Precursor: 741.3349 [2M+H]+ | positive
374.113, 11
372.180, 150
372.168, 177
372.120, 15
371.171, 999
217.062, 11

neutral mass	370.1641
formula	C19H22N4O4
precursor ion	C38H45N8O8+
smiles	n1(CC(=O)N2CCN(C(=O)C3CC3)CC2)cnc2cc(OC)ccc2c1=O
name	3-[2-(4-cyclopropanecarbonylpiperazin-1-yl)-2-oxoethyl]-7-methoxy-3,4-dihydroquinazolin-4-one
instrument	Bruker timsTOF Pro 2
collision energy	20 eV
ccs	255.8
